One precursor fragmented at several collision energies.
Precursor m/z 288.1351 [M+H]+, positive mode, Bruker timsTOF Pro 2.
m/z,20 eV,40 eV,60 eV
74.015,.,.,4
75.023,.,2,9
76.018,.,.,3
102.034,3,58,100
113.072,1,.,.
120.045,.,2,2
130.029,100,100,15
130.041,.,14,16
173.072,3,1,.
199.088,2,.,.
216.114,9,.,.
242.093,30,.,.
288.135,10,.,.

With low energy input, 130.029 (C8H4NO+) is the prominent product ion; with high energy input, 102.034 (C7H4N+) is.
Determine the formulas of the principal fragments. 242.093 C13H12N3O2+; 130.029 C8H4NO+; 102.034 C7H4N+. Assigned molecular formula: C15H17N3O3. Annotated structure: CCOC(=O)N1CCN(C(=O)c2cccc(C#N)c2)CC1.
